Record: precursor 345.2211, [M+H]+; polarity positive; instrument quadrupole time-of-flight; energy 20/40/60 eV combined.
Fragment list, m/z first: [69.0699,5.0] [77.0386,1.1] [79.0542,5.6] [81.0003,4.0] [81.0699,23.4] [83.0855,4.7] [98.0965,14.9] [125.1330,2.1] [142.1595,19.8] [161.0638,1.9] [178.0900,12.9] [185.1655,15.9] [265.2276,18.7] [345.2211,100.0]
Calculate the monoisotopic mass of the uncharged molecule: 344.2134. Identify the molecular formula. C17H32N2O3S. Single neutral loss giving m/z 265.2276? CH4O2S. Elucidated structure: CCC1CCCC(CNC(=O)NC2CCCC(S(C)(=O)=O)C2)C1.
